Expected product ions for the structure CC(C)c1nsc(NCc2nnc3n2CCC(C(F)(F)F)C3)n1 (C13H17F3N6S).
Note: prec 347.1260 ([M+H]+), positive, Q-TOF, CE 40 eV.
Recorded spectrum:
DOMINANT: [156.059 [C6H10N3S+] 192.075 [C7H9F3N3+] 204.075 [C8H9F3N3+]]
INTERMEDIATE: [102.038 172.069 [C7H8F2N3+] 236.047 347.127 [C13H18F3N6S+]]
MINOR: [87.002 [C2H3N2S+] 130.047 136.088 [C7H10N3+] 150.053 246.097]
CCS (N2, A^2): 177.4
